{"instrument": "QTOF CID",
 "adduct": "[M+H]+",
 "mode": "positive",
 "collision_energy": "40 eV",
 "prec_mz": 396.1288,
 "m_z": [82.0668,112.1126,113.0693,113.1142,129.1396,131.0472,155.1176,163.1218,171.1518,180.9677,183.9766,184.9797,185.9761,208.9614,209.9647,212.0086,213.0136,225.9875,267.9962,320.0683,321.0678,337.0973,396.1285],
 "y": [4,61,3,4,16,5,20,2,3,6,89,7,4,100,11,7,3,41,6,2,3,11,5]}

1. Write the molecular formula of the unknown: C18H26BrN3O2
2. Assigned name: N-{3-[3-(1-aminoethyl)piperidin-1-yl]-1-(4-bromophenyl)-3-oxopropyl}acetamide
3. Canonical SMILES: c1cc(C(CC(=O)N2CCCC(C(C)N)C2)NC(C)=O)ccc1Br
